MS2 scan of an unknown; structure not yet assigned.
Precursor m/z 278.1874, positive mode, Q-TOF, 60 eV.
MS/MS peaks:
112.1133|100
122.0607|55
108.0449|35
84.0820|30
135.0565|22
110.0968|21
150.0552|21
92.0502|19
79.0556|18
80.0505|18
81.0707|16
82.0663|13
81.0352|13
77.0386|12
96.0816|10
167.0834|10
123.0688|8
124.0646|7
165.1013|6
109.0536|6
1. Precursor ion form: [M+H]+
2. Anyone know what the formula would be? C15H23N3O2
3. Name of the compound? N-(1,2-dimethylpiperidin-4-yl)-2-methoxy-6-methylpyridine-4-carboxamide
4. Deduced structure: c1(OC)cc(C(=O)NC2CCN(C)C(C)C2)cc(C)n1
